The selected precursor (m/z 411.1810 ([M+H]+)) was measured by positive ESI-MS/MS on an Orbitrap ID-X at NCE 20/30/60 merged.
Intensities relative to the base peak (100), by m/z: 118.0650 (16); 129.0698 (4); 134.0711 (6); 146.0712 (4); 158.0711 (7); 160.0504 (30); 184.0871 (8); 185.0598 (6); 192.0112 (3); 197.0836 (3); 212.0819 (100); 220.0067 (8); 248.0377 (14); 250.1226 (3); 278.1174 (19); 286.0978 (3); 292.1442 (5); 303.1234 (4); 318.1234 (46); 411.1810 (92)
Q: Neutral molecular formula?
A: C25H22N4O2
Q: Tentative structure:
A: c1cccc(OC)c1C1C(C(=O)Nc2ccccc2)=C(C)Nc2nc3ccccc3n21
